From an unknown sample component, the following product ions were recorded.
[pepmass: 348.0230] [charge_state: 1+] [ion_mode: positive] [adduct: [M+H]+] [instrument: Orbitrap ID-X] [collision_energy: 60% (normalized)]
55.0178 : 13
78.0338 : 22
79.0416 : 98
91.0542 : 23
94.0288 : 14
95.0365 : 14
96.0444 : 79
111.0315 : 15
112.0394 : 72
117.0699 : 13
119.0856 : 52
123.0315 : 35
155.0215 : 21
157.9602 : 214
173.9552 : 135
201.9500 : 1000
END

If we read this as [M+H]+, the neutral should be 348.0230 - 1.0073 = 347.0157 Da.
Allowing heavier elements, C16H14BrNO3 fits at +0.1 ppm (RDBE 10).
The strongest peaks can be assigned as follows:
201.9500 C6H5BrNO2+, loss of C10H10O
173.9552 C5H5BrNO+, loss of C11H10O2
157.9602 C5H5BrN+, loss of C11H10O3
123.0315 C6H5NO2+, loss of C10H10BrO
119.0856 C9H11+, loss of C7H4BrNO3
96.0444 C5H6NO+, loss of C11H9BrO2
79.0416 C5H5N+, loss of C11H10BrO3
Give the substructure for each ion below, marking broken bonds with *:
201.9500 *OC(=O)c1ccc(Br)cn1
157.9602 *c1ccc(Br)cn1
123.0315 *OC(=O)c1ccc(*)cn1
79.0416 *c1ccc(*)nc1
Formula C16H14BrNO3 - structure Cc1ccc(C(=O)C(C)OC(=O)c2ccc(Br)cn2)cc1.
